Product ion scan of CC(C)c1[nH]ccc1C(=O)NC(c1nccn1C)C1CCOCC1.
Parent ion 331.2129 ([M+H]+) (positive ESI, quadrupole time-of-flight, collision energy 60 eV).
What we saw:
- 5-30%: 179.119 [C10H15N2O+]; 161.108 [C10H13N2+]; 134.084 [C8H10N2+]; 133.077 [C8H9N2+]; 96.069 [C5H8N2+]; 95.061 [C5H7N2+]; 92.050 [C6H6N+]; 83.061 [C4H7N2+]; 68.050 [C4H6N+]
- >30%: 149.108 [C9H13N2+]; 147.092 [C9H11N2+]; 136.076 [C8H10NO+]; 121.053; 108.081 [C7H10N+]; 93.058 [C6H7N+]; 80.050 [C5H6N+]
Ion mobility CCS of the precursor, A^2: 185.6
